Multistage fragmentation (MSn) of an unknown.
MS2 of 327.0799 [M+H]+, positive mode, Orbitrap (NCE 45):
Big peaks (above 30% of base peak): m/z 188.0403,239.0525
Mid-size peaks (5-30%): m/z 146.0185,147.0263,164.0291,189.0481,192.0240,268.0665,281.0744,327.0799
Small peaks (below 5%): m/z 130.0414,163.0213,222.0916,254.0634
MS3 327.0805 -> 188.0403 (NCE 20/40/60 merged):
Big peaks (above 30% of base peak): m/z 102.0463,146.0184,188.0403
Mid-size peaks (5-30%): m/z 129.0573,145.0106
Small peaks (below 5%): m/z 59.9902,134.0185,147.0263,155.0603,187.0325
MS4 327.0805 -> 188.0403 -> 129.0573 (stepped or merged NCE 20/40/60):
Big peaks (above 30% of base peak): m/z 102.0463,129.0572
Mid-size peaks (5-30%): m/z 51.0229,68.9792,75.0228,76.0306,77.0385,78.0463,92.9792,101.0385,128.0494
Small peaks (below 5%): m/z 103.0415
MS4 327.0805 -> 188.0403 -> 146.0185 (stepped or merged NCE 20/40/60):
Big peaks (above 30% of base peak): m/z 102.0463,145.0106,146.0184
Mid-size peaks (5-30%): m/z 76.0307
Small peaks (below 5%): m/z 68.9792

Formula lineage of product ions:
C17H15N2O3S+ -(C7H7O3)-> C10H8N2S+ -(CHNS)-> C9H7N+
C17H15N2O3S+ -(C7H7O3)-> C10H8N2S+ -(CH2N2)-> C9H6S+
Formula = C17H14N2O3S
Name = 2-(2-amino-4-(4-phenoxyphenyl)thiazol-5-yl)acetic acid
Smiles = Nc1nc(-c2ccc(Oc3ccccc3)cc2)c(CC(=O)O)s1
